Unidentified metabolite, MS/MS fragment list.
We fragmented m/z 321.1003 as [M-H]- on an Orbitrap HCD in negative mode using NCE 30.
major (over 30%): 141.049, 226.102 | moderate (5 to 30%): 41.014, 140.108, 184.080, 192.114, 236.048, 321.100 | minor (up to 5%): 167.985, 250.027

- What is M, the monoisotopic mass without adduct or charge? 322.1075
- Which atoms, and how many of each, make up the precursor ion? C12H16F3N4OS-
- Give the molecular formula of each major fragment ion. 250.027 C8H7F3N3OS-; 236.048 C8H9F3N3S-; 167.985 C3HF3N3S-; 140.108 C8H14NO-
- m/z 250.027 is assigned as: C8H7F3N3OS-
- Assigned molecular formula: C12H17F3N4OS
- Double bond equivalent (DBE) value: 5
- Give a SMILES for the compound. CCCNC(=O)C1CCCN(c2nc(C(F)(F)F)ns2)C1
